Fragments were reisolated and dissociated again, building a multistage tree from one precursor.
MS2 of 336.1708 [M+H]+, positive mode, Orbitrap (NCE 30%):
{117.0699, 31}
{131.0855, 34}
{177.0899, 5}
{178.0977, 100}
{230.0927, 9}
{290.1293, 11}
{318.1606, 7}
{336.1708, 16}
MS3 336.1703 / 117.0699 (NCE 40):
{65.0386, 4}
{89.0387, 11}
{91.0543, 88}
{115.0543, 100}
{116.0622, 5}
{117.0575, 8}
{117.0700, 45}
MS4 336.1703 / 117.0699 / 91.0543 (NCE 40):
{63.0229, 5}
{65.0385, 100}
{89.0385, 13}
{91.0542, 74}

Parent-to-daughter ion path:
C20H22N3O2+, minus C11H13N3O2 gives C9H9+, minus C2H2 gives C7H7+
Question: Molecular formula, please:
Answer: C20H21N3O2
Question: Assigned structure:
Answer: O=C1NCCN1c1cccc(NC(=O)C2(c3ccccc3)CCC2)c1
